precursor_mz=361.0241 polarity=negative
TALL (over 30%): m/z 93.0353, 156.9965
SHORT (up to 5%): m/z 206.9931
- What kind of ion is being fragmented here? [M-H]-
- Determine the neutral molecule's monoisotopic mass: 362.0303
- Assigned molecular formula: C14H13ClF2N2O3S
- Can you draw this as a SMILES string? c1cccc(S(=O)(=O)NC(C)c2ccc(Cl)cn2)c1OC(F)F
- Instrument: Bruker timsTOF Pro 2
- Energy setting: 40 eV
- CCS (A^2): 172.0
